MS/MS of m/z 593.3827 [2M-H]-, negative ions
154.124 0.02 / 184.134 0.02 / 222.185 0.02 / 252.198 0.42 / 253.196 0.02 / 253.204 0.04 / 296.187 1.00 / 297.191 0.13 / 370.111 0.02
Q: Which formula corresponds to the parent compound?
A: C16H27NO4
Q: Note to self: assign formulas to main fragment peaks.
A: 296.187 C16H26NO4-, 252.198 C15H26NO2-
Q: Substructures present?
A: carboxylic acid; amide; piperidine
Q: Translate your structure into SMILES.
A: C1CCC(C(=O)O)CN1C(=O)C(C)(C)CC1CCOCC1
Q: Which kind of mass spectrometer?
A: Bruker timsTOF Pro 2
Q: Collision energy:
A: stepped 20/40/60 eV
Q: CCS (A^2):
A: 245.9
